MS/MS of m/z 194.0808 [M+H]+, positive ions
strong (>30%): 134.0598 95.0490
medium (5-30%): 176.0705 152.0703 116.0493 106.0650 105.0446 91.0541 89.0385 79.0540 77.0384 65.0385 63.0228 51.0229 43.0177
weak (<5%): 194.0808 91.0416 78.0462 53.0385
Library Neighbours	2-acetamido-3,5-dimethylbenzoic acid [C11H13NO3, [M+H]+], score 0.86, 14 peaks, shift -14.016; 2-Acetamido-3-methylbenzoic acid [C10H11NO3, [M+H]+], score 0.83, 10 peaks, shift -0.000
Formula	C10H11NO3
Precursor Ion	C10H12NO3+
Smiles	CC(=O)N(C)c1ccccc1C(=O)O
Instrument	Orbitrap ID-X, MSn scans merged into one pseudo-MS2
Collision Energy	NCE 15/20/40/60 merged
